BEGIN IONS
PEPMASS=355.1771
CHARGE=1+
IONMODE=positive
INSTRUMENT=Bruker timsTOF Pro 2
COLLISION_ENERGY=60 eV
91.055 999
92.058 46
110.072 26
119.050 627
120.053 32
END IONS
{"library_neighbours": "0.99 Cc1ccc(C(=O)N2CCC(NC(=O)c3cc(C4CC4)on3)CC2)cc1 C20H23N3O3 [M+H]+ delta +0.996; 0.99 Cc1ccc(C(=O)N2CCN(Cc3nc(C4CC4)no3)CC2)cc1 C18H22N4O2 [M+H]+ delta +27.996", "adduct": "[M+H]+", "formula": "C19H22N4O3", "rdbe": "11", "smiles": "Cc1ccc(C(=O)NC2CC(C(=O)O)CC2n2cc(C3CC3)nn2)cc1"}
